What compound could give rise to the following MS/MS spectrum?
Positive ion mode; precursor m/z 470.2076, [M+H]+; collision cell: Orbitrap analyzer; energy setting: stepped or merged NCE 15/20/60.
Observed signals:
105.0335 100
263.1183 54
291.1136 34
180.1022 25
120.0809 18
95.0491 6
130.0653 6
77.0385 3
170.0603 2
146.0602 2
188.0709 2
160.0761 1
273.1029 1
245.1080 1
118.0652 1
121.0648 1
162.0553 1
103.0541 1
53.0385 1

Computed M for [M+H]+: 470.2076 - 1.0073 = 469.2003
5 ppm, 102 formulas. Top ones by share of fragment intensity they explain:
C28H27N3O4 +0.4 ppm, 100%
C21H27N9O2S -1.1 ppm, 100%
C25H28FN3O5 -2.1 ppm, 100%
Coverage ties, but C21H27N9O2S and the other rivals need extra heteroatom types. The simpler C28H27N3O4 is right (+0.4 ppm; RDBE 17).
Proposed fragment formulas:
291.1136 C18H15N2O2+, loss of C10H13NO2
263.1183 C17H15N2O+, loss of C11H13NO3
180.1022 C10H14NO2+, loss of C18H14N2O2
130.0653 C9H8N+, loss of C19H20N2O4; indolylmethyl (quinolinium)
120.0809 C8H10N+, loss of C20H18N2O4; phenylalanine immonium
105.0335 C7H5O+, loss of C21H23N3O3; benzoyl
Give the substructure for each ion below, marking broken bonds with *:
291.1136 *C(=O)C(Cc1c[nH]c2ccccc12)NC(=O)c1ccccc1
263.1183 *C(Cc1c[nH]c2ccccc12)NC(=O)c1ccccc1
180.1022 *NC(Cc1ccccc1)C(=O)OC
130.0653 *Cc1c[nH]c2ccccc12
The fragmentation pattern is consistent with COC(=O)C(Cc1ccccc1)NC(=O)C(Cc1c[nH]c2ccccc12)NC(=O)c1ccccc1, formula C28H27N3O4.
Be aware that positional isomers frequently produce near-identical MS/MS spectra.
